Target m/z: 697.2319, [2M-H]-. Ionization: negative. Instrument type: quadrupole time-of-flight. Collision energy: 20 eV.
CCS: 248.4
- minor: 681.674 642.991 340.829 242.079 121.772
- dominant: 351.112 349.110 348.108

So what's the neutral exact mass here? 349.1193. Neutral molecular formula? C17H20ClN3O3. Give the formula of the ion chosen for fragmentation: C34H39Cl2N6O6-. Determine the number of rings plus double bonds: 9.
